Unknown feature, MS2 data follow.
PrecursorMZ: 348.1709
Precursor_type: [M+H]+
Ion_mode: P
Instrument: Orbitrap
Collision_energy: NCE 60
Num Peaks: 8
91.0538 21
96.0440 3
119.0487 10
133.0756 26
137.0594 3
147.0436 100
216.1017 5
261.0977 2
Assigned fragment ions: 147.0436 C9H7O2+, 133.0756 C8H9N2+, 91.0538 C7H7+
Note: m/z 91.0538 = C7H7+
Interpret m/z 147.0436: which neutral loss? C12H15N3
Formula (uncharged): C21H21N3O2
Note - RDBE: 13
2D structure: CC(=O)c1ccc(C(=O)N2CCC(n3c(C)nc4ccccc43)C2)cc1
